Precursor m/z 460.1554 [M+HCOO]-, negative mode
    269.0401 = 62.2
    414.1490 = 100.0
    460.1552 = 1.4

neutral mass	415.1566
formula	C21H25N3O4S
fragments	414.1490 C21H24N3O4S-
neutral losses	CH2O2 (formic acid from the adduct) to 414.1490
groups	amide; alcohol; methoxy; thioether; benzene ring; pyridine; pyrrolidine
smiles	C(Sc1ncccc1C(=O)N1CCC(CO)(COC)C1)c1ccc(C(N)=O)cc1
name	4-[({3-[3-(hydroxymethyl)-3-(methoxymethyl)pyrrolidine-1-carbonyl]pyridin-2-yl}sulfanyl)methyl]benzamide
instrument	Bruker timsTOF Pro 2
collision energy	20 eV
ccs	199.1
